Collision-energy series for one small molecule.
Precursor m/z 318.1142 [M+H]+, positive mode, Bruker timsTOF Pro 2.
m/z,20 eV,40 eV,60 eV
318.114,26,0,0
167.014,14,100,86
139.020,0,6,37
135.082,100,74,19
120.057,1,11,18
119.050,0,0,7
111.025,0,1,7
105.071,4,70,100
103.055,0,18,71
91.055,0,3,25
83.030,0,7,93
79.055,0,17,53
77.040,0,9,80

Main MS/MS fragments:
167.014 C8H4FO3+; 139.020 C7H4FO2+; 120.057 C8H8O+
Assigned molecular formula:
C17H16FNO4
Annotated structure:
COc1ccccc1CCNC(=O)c1ccc(C(=O)O)cc1F
